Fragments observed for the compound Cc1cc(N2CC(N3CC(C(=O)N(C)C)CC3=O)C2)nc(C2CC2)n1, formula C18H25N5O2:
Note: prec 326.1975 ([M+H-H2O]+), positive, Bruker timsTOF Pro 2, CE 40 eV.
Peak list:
(80.050,3%) C5H6N+ / (108.045,83%) C6H6NO+ / (110.072,14%) / (110.097,8%) C7H12N+ / (124.088,3%) / (136.088,8%) C7H10N3+ / (148.088,11%) C8H10N3+ / (160.088,2%) C9H10N3+ / (161.095,2%) / (162.104,2%) C9H12N3+ / (176.120,7%) C10H14N3+ / (188.119,7%) C11H14N3+ / (190.135,98%) C11H16N3+ / (202.135,5%) C12H16N3+ / (217.146,3%) C12H17N4+ / (219.161,100%) C12H19N4+
Collision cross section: 178.5
